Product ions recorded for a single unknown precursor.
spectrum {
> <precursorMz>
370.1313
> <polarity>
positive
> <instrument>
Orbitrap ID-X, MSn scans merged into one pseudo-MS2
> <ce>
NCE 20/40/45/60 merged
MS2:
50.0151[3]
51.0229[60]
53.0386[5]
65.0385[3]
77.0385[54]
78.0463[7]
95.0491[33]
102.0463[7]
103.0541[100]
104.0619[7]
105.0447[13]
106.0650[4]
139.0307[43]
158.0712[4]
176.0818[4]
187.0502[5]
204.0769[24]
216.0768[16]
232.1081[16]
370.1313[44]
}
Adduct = [M+H]+
Neutral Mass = 369.1244
Precursor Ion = C20H21ClN3O2+
Fragments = 139.0307 C8H8Cl+; 103.0541 C8H7+; 77.0385 C6H5+
Diagnostic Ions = 77.0385 = phenyl
Formula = C20H20ClN3O2
Rdbe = 12
Groups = benzene ring; aryl chloride
Smiles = CCOc1ccccc1-n1ccnc(NCCc2ccc(Cl)cc2)c1=O
